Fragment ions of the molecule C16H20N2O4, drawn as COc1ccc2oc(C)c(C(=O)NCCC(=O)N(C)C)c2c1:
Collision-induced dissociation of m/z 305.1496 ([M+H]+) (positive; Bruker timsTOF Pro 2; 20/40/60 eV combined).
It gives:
# HIGH, >30%
189.0558
# MID, 5-30%
260.0922 174.0315 161.0603 133.0653 118.0416
# LOW, <5%
146.0367 90.0468
